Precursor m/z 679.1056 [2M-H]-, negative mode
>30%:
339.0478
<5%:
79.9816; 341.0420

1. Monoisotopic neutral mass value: 340.0551
2. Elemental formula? C14H16N2O4S2
3. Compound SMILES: Cc1ccc(C2CCCN2C(=O)c2coc(S(N)(=O)=O)c2)s1
4. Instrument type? Bruker timsTOF Pro 2
5. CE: 20/40/60 eV combined
6. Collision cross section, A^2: 236.9
